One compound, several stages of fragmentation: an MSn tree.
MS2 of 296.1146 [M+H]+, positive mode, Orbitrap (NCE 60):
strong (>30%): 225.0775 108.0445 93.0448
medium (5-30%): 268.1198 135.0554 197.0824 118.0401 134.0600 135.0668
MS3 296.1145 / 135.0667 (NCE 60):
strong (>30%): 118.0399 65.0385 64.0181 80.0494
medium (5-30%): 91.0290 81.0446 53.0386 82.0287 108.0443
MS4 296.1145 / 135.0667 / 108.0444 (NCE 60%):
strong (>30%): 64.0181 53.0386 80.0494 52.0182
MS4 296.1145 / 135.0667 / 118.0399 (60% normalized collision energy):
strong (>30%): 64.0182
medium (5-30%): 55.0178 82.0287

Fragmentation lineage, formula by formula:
C15H14N5O2+, minus C9H7NO2 gives C6H7N4+, minus H3N gives C6H4N3+
1. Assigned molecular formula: C15H13N5O2
2. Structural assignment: CC1Oc2ccc(Nc3ncnc4[nH]ccc34)cc2NC1=O
